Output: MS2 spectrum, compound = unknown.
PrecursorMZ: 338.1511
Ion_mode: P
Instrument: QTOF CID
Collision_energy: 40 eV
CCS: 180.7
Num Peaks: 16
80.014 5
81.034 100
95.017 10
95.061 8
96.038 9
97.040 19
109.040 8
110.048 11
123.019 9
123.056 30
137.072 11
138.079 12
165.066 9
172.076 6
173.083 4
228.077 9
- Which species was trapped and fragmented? [M+H]+
- Which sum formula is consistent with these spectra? C19H19N3O3
- In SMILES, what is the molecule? CCCn1nc(C(=O)N(Cc2ccco2)c2ccccc2)ccc1=O
